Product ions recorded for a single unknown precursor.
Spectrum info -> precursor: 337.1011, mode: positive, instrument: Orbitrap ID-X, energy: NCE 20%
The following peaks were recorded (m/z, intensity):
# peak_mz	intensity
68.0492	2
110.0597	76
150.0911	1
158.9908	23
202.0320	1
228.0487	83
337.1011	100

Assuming [M+H]+, subtracting the adduct gives 337.1011 - 1.0073 = 336.0938 Da for the neutral.
formula_candidates=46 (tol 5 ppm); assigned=C16H17FN2O3S; error=-1.7 ppm; rdbe=9
Product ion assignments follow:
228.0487 C10H11FNO2S+, loss of C6H7NO
158.9908 C6H4FO2S+, loss of C10H14N2O
110.0597 C6H8NO+, loss of C10H10FNO2S
Annotation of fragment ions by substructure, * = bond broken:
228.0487 *C1CCN(S(=O)(=O)c2ccc(F)cc2)C1
158.9908 *S(=O)(=O)c1ccc(F)cc1
110.0597 *Oc1cccc(C)n1
Conclusion: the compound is Cc1cccc(OC2CCN(S(=O)(=O)c3ccc(F)cc3)C2)n1, formula C16H17FN2O3S.
